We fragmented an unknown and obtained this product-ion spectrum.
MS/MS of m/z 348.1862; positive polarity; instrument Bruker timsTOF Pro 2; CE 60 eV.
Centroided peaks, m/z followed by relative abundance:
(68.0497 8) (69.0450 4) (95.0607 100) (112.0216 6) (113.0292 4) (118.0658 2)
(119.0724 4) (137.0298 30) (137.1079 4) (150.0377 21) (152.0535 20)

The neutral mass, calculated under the [M+H]+ assumption, is 348.1862 - 1.0073 = 347.1789 Da.
34 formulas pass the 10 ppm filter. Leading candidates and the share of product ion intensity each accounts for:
C17H25N5OS +2.7 ppm, 100%
C14H23F2N5O3 +5.8 ppm, 100%
C16H24F3N3O2 -9.0 ppm, 100%
Candidates C17H25N5OS and C14H23F2N5O3 explain the spectrum equally; C17H25N5OS is correct (+2.7 ppm, RDBE 8).
Fragment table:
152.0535 C8H10NS+, loss of C9H16N4O
150.0377 C8H8NS+, loss of C9H18N4O
137.0298 C7H7NS+, loss of C10H19N4O
95.0607 C5H7N2+, loss of C12H19N3OS
68.0497 C4H6N+, loss of C13H20N4OS
Bond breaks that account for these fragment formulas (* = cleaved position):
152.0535 *C(c1nc(C)cs1)C1CC1
150.0377 *C(c1nc(C)cs1)C1CC1
137.0298 *c1csc(C(*)C2CC2)n1
68.0497 *NC(*)C1CC1
In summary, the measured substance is Cc1csc(C(NC(=O)NC(C)c2cnn(C(C)C)c2)C2CC2)n1, of composition C17H25N5OS.
